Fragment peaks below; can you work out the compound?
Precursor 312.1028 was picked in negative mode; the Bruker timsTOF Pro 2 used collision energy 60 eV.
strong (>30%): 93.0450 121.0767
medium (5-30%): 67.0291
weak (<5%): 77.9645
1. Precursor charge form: [M-H]-
2. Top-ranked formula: C13H19N3O4S
3. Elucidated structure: CC1(C(=O)O)CCCN1S(=O)(=O)c1cnn(C2CCC2)c1
